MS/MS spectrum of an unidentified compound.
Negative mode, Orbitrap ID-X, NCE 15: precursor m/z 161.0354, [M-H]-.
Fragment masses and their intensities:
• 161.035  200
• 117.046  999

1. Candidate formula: C8H6N2O2
2. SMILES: c1cc2nccn2cc1C(=O)O
